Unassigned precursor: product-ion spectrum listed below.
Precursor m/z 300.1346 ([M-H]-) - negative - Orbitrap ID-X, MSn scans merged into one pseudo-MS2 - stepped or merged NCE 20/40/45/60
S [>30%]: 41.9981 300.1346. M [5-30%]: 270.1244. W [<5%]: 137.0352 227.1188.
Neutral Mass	301.1426
Precursor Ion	C16H18N3O3-
Fragments	270.1244 C15H16N3O2-, 41.9981 CNO-
Neutral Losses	CH2O (formaldehyde) to 270.1244
Diagnostic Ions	41.9981 = cyanate
Formula	C16H19N3O3
Rdbe	9
Groups	alcohol; tertiary amine; benzene ring; pyrrolidine; pyrimidine
Smiles	O=c1cc(C2CCN(CC(O)c3ccccc3)C2)[nH]c(=O)[nH]1
